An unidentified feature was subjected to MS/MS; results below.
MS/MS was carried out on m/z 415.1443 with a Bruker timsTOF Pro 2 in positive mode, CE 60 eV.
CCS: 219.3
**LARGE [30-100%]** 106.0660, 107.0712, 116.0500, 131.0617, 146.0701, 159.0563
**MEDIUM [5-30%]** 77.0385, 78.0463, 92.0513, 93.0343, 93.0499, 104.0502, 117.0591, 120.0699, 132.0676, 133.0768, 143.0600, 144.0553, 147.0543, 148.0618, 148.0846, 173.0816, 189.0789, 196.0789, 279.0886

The [M+H]+ assignment implies a neutral mass of 415.1443 - 1.0073 = 414.1370 Da.
Accurate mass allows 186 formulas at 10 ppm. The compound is C20H22N4O4S (+2.0 ppm, 12 rings plus double bonds).
Observed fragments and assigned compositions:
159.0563 C9H7N2O+, loss of C11H16N2O3S
146.0701 C8H8N3+, loss of C12H15NO4S
106.0660 C7H8N+, loss of C13H15N3O4S
104.0502 C7H6N+, loss of C13H17N3O4S
93.0343 C6H5O+, loss of C14H18N4O3S
Explained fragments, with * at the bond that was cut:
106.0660 *Nc1cccc(*)c1C
104.0502 *Nc1cccc(*)c1C
93.0343 *Oc1ccc(*)cc1
With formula C20H22N4O4S, the structure that explains the spectrum is c1(NS(=O)(=O)c2ccc(OC3CCCC3)cc2)cccc(-n2cn[nH]c2=O)c1C.
